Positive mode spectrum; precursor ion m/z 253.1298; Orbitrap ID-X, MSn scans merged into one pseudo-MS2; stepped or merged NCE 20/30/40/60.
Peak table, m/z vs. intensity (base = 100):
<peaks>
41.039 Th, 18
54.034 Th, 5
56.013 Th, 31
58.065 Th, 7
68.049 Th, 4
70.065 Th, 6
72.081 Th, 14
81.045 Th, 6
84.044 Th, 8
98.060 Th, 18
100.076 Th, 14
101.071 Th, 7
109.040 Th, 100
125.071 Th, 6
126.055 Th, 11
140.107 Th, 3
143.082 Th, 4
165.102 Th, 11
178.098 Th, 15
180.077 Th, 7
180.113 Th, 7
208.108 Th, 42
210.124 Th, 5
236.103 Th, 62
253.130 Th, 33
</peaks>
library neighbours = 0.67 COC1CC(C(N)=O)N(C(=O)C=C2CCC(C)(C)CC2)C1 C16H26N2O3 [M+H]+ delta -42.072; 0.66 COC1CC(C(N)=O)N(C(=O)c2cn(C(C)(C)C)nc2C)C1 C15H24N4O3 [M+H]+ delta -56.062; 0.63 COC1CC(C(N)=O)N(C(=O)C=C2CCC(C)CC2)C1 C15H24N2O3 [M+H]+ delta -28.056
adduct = [M+H]+
formula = C11H16N4O3
fragments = 236.103 C11H14N3O3+, 208.108 C10H14N3O2+, 178.098 C9H12N3O+, 109.040 C5H5N2O+, 100.076 C5H10NO+, 98.060 C5H8NO+, 56.013 C2H2NO+, 41.039 C3H5+
smiles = n1c(C2CC2)noc1C1CN(C(N)=O)CC(C)O1
